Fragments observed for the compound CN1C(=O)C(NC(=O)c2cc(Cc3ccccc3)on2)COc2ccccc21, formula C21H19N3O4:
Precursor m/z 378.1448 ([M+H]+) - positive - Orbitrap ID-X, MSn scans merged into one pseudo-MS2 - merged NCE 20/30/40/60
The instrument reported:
strong (>30%): 80.049 91.054 109.052 124.076 148.076
medium (5-30%): 65.039 120.044 128.062 129.070 130.065 156.081 255.077
